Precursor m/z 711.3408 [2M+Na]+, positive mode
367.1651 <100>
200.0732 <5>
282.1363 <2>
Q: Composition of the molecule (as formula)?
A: C17H21FN6O
Q: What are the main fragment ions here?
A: 367.1651 C17H21FN6NaO+
Q: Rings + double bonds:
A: 10
Q: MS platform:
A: Bruker timsTOF Pro 2
Q: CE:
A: 20/40/60 eV combined
Q: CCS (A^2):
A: 248.2
